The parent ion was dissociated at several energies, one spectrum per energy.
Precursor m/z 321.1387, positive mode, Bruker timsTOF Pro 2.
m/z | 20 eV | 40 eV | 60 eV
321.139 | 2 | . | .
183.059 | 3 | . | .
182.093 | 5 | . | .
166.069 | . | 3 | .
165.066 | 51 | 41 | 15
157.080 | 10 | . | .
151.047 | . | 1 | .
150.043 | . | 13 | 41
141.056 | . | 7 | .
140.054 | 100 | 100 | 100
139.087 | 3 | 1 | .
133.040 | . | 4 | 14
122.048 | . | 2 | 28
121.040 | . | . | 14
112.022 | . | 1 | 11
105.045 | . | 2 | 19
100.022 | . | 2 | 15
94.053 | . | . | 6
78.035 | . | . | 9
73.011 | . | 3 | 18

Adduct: [M+H]+. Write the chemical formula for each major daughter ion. 165.066 C8H9N2O2+; 150.043 C7H6N2O2+; 140.054 C7H10NS+; 133.040 C7H5N2O+; 122.048 C6H6N2O+; 121.040 C6H5N2O+; 105.045 C6H5N2+; 100.022 C4H6NS+. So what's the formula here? C15H20N4O2S. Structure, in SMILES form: COc1ccc(NC(=O)NC(C)(C)c2nc(C)cs2)c(C)n1. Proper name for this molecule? 1-(6-methoxy-2-methylpyridin-3-yl)-3-[2-(4-methyl-1,3-thiazol-2-yl)propan-2-yl]urea.
